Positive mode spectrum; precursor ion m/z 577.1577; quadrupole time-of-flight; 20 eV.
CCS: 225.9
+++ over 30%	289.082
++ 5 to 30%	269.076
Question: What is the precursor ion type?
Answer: [2M+H]+
Question: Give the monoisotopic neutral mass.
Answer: 288.0744
Question: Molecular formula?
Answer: C12H14F2N2O2S
